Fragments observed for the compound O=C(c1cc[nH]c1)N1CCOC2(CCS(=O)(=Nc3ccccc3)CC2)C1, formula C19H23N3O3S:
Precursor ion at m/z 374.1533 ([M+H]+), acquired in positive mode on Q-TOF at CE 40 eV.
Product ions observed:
+++, above 30% of base peak: 92.0501, 94.0295
++, 5-30%: 65.0389, 108.0451, 113.0428, 174.0955, 185.0712
